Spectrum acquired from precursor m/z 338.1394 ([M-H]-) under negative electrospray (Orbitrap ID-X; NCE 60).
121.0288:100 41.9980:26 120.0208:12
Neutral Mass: 339.1471
Candidate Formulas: C20H21NO4 (-1.1 ppm), C15H22ClN5O2 (+1.4 ppm), C15H21F4NO3 (+2.7 ppm), C13H21N7O2S (-3.1 ppm), C13H23F6NS (+3.4 ppm); 25 CHNOPSFCl formulas within 5 ppm
Formula: C20H21NO4
Fragments: 41.9980 CNO-
Groups: ester; amide; alcohol; methoxy; benzene ring
Smiles: COC(=O)c1ccc(C(=O)NCC2(O)CCc3ccccc3C2)cc1
